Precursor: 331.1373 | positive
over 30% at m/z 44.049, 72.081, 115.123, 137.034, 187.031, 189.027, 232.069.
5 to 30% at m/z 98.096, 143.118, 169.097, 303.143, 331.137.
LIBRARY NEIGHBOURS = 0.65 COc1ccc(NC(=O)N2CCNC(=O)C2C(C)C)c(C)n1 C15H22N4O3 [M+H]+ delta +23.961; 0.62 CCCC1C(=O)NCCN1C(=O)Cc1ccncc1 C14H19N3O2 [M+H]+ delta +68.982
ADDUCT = [M+H]+
FORMULA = C14H17F3N4O2
FRAGMENTS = 189.027 C7H4F3N2O+, 137.034 C6H5N2O2+, 115.123 C6H15N2+, 72.081 C4H10N+, 44.049 C2H6N+
SMILES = CC(C)C1C(=O)NCCN1C(=O)Nc1ccc(C(F)(F)F)nc1
INSTRUMENT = Orbitrap ID-X, MSn scans merged into one pseudo-MS2
COLLISION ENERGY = stepped or merged NCE 20/30/40/60
